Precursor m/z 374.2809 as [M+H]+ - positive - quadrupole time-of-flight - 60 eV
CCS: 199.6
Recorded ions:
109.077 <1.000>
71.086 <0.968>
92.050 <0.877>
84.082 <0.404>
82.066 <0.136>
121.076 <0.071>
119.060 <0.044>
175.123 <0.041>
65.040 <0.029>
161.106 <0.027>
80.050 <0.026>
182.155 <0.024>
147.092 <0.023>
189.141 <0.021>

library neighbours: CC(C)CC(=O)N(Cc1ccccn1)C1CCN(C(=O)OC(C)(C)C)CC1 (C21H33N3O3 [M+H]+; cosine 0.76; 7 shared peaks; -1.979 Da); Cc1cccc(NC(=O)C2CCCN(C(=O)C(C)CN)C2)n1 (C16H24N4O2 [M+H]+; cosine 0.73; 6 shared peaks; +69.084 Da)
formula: C22H35N3O2
fragments: 175.123 C11H15N2+, 121.076 C7H9N2+, 119.060 C7H7N2+, 109.077 C6H9N2+, 92.050 C6H6N+, 84.082 C5H10N+, 82.066 C5H8N+, 71.086 C5H11+
diagnostic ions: 84.082 = tetrahydropyridinium (piperidine type)
smiles: CCC(C)C(=O)N(Cc1ccccn1)C1CCN(C(=O)C(C)(C)CC)CC1
